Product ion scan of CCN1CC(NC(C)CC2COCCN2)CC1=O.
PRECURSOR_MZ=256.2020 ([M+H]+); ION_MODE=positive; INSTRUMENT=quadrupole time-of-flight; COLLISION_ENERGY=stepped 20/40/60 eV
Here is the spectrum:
strong (>30%): 86.061 112.076 145.134
medium (5-30%): 84.045 114.092 128.107 256.202
